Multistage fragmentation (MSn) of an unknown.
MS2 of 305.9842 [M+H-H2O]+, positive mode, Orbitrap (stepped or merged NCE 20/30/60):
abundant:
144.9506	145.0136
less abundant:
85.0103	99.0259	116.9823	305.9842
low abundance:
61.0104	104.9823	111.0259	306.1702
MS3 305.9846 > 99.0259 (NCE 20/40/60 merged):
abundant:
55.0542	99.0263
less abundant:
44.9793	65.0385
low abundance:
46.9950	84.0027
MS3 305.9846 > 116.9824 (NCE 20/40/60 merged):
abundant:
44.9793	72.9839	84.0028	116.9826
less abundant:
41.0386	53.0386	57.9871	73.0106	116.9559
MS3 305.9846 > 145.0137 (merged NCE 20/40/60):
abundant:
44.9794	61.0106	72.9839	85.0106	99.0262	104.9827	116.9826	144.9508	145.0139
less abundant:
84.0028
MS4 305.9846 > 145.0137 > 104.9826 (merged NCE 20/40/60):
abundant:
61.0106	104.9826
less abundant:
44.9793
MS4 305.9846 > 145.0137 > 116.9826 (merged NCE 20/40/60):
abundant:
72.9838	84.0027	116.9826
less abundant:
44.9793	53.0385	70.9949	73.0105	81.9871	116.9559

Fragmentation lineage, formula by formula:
C11H13ClNOS3+ -(C6H6ClNOS2)-> C5H7S+
C11H13ClNOS3+ -(C7H8ClNOS)-> C4H5S2+
C11H13ClNOS3+ -(C5H4ClNOS)-> C6H9S2+ -(C3H4)-> C3H5S2+
C11H13ClNOS3+ -(C5H4ClNOS)-> C6H9S2+ -(C2H4)-> C4H5S2+
{"formula": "C11H14ClNO2S3", "smiles": "O=C(NCC1(O)CSCCSC1)c1ccc(Cl)s1"}
